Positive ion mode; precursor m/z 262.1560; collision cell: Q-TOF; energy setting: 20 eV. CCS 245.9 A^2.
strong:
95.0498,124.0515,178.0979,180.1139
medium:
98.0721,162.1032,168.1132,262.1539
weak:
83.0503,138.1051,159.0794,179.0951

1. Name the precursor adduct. [M+H]+
2. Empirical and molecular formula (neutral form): C14H19N3O2
3. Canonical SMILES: Cc1ccc(Cn2nccc2NC(=O)CC(C)C)o1
